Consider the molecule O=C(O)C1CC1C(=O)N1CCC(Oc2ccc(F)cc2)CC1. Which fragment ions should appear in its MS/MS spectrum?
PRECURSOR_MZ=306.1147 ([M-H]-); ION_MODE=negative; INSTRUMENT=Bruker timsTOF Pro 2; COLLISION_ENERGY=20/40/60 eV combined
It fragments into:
S above 30% of base peak: 111.025 [C6H4FO-],306.115 [C16H17FNO4-],194.082 [C10H12NO3-]
M 5-30%: 91.019 [C6H3O-]
Ion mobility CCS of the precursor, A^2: 177.5
